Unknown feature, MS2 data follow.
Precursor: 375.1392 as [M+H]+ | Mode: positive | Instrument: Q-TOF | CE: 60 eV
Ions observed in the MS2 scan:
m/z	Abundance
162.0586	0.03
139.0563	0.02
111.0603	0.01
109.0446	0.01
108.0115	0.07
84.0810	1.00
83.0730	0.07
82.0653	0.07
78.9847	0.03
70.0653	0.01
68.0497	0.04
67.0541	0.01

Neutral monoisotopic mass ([M+H]+): 375.1392 - 1.0073 = 374.1319 Da
formula_candidates=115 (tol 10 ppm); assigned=C16H23FN2O5S; error=+2.0 ppm; rdbe=6
Working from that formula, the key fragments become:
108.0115 C2H6NO2S+, loss of C14H18FNO3
84.0810 C5H10N+, loss of C11H14FNO5S; tetrahydropyridinium (piperidine type)
83.0730 C5H9N+, loss of C11H15FNO5S
82.0653 C5H8N+, loss of C11H16FNO5S
68.0497 C4H6N+, loss of C12H18FNO5S
Give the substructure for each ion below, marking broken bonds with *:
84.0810 *C1CCN(*)CC1
83.0730 *C1CCN(*)CC1
82.0653 *C1CCN(*)CC1
Identified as 2-{[2-(4-fluorophenoxy)ethyl](1-methanesulfonylpiperidin-4-yl)amino}acetic acid (C16H23FN2O5S); SMILES: CS(=O)(=O)N1CCC(N(CCOc2ccc(F)cc2)CC(=O)O)CC1
